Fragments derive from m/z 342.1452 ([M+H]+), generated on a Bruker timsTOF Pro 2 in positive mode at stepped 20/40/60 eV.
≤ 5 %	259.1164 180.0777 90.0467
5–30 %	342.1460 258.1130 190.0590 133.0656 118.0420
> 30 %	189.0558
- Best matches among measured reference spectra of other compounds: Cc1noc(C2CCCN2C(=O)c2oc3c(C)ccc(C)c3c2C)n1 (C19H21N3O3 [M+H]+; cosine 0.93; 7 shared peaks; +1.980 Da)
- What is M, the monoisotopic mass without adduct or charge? 341.1376
- Best-fit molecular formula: C18H19N3O4
- Annotate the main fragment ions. 258.1130 C15H16NO3+, 189.0558 C11H9O3+, 180.0777 C8H10N3O2+, 133.0656 C9H9O+
- Candidate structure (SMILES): c1(C)noc(C2CCCN2C(=O)c2oc3ccc(OC)cc3c2C)n1
